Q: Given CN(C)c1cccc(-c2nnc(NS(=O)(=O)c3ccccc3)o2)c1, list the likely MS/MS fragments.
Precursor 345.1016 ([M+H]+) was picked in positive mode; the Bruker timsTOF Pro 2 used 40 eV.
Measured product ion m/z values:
small (up to 5%): m/z 106.066 [C7H8N+]	119.073 [C8H9N+]	147.092
medium (5 to 30%): m/z 77.039 [C6H5+]	120.081 [C8H10N+]	145.077	146.083	160.088 [C9H10N3+]	161.073	163.087	173.071 [C10H9N2O+]	189.078 [C9H9N4O+]
large (over 30%): m/z 121.089 [C8H11N+]	148.076	203.093 [C10H11N4O+]	204.101
